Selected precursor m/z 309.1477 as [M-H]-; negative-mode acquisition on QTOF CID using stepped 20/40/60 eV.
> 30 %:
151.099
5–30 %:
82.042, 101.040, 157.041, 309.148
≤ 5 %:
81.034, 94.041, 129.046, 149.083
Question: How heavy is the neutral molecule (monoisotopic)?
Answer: 310.1542
Question: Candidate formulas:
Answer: C13H19FN6O2 (-1.2 ppm), C16H18N6O (+2.5 ppm), C8H19F5N6O (+3.0 ppm), C12H26N2O5S (-4.1 ppm); 33 CHNOPSFCl formulas within 10 ppm
Question: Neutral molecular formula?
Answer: C16H18N6O
Question: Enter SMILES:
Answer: C1CCN(C(=O)Cc2n[nH]c3ccccc23)CC1c1nnc[nH]1
